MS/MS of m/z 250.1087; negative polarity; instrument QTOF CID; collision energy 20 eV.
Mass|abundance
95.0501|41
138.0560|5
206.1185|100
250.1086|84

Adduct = [M-H]-
Neutral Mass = 251.1158
Formula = C13H17NO4
Groups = carboxylic acid; amide; pyrrolidine; furan
Smiles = c1(C)cc(C)c(C(=O)N2CCC(C)(C(=O)O)C2)o1
